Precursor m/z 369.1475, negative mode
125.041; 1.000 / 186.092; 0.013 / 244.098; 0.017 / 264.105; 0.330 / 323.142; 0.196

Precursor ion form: [M+HCOO]-. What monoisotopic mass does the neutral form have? 324.1485. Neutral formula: C16H21FN2O4. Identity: 2-{1-[2-(2-fluoro-5-methylphenoxy)acetyl]-3-hydroxypiperidin-3-yl}acetamide. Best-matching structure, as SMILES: Cc1ccc(F)c(OCC(=O)N2CCCC(O)(CC(N)=O)C2)c1. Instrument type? Bruker timsTOF Pro 2. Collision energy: stepped 20/40/60 eV. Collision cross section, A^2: 182.3.
